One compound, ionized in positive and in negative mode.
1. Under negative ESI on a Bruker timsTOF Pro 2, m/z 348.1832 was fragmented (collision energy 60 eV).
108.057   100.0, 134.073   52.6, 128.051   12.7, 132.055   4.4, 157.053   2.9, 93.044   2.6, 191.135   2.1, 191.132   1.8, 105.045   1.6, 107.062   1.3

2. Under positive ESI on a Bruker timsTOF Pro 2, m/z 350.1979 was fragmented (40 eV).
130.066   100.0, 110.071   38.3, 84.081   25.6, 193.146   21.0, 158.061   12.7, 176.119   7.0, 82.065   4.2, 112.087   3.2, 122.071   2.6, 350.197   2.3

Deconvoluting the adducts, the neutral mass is 349.1905 from 348.1832 as [M-H]-; 349.1906 from 350.1979 as [M+H]+.
What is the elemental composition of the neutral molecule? C20H23N5O. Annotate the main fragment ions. from the [M+H]+ precursor, 193.146 C10H17N4+, 158.061 C10H8NO+, 130.066 C9H8N+, 110.071 C5H8N3+, 84.081 C5H10N+. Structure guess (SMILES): Cc1ccc(NC2CCN(C(=O)Cc3c[nH]c4ccccc34)CC2)nn1.
